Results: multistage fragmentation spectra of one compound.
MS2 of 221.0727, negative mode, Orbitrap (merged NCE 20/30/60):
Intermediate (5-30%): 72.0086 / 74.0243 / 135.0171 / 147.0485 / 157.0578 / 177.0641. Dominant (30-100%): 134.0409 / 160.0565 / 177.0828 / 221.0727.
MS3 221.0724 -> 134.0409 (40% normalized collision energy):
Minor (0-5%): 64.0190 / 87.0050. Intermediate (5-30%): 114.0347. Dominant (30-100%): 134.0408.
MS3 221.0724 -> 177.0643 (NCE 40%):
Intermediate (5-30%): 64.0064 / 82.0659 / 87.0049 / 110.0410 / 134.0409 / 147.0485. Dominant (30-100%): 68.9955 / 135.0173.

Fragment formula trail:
C11H10FN2O2- -(C3H5NO2)-> C8H5FN-
{"adduct": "[M-H]-", "formula": "C11H11FN2O2", "class": "Organoheterocyclic compounds / Indoles and derivatives", "smiles": "NC(Cc1c[nH]c2cc(F)ccc12)C(=O)O", "name": "6-Fluoro-DL-tryptophan"}
